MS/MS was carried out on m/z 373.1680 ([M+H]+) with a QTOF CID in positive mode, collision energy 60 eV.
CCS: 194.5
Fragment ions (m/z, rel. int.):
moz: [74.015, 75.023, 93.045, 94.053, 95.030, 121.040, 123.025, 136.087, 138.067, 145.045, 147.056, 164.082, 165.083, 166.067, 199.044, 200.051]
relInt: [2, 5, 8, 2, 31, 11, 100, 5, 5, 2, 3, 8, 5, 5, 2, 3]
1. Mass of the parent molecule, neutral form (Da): 372.1598
2. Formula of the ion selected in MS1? C19H22FN4O3+
3. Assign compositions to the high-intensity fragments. 123.025 C7H4FO+; 121.040 C6H5N2O+; 95.030 C6H4F+
4. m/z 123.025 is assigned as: C7H4FO+
5. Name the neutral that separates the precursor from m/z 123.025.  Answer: C12H18N4O2
6. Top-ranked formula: C19H21FN4O3
7. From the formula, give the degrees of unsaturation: 11
8. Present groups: amide; benzene ring; pyridine; aryl fluoride
9. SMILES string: c1cnc(NC(=O)C(C)C)cc1C(=O)NCCNC(=O)c1ccccc1F
10. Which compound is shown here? 2-fluoro-N-(2-{[2-(2-methylpropanamido)pyridin-4-yl]formamido}ethyl)benzamide
